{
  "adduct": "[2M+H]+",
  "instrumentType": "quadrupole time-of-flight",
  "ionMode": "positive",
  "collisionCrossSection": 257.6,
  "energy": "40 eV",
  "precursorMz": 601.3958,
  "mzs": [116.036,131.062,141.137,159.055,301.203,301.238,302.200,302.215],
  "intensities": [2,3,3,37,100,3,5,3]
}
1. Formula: C17H24N4O
2. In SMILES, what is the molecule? CCC(C)N1CCN(C(=O)c2ccc3c(c2)ncn3C)CC1
